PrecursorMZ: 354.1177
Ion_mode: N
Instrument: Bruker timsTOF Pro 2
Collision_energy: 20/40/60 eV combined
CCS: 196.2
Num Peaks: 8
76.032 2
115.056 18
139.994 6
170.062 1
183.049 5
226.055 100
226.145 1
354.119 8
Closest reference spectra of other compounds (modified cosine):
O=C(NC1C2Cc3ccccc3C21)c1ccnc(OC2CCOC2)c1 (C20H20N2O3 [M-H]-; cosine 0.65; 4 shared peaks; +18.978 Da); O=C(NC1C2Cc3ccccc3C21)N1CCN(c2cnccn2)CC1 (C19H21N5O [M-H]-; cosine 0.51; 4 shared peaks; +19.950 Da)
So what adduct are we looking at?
[M-H]-
Which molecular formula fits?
C20H21NO3S
Substructure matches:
amide, sulfone, benzene ring
2D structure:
CC(C)S(=O)(=O)c1ccc(C(=O)NC2C3Cc4ccccc4C32)cc1
